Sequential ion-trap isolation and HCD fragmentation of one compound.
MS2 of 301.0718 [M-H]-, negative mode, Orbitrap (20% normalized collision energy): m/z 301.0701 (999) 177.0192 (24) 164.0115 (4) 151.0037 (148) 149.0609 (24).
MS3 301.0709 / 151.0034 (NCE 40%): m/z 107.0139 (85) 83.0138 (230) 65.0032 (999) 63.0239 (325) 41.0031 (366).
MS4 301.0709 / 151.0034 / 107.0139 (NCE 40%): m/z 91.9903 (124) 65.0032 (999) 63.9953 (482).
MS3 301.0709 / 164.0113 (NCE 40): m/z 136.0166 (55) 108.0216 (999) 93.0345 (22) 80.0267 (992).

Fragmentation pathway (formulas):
C16H13O6-, minus C9H10O2 gives C7H3O4-, minus CO2 gives C6H3O2-
C16H13O6-, minus C8H9O2 gives C8H4O4-
1. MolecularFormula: C16H14O6
2. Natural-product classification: Shikimates and Phenylpropanoids; Flavonoids; Flavanones
3. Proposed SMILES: O1c2cc(O)cc(O)c2C(=O)CC1c1ccc(O)c(OC)c1
4. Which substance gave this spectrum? Homoeriodictyol
5. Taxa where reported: Eriodictyon californicum, Viscum angulatum, Tanacetum sibiricum and others
